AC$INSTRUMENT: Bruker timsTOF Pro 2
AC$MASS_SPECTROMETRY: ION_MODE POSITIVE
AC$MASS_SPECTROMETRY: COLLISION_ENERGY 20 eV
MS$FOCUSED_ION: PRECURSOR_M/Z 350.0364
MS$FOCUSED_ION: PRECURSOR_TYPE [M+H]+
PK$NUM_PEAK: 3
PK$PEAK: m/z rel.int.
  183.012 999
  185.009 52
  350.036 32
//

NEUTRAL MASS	349.0288
FORMULA	C15H12ClN3O3S
FRAGMENTS	183.012 C8H7O3S+
SMILES	CS(=O)(=O)c1ccccc1C(=O)Nc1nc2c(Cl)cccc2[nH]1
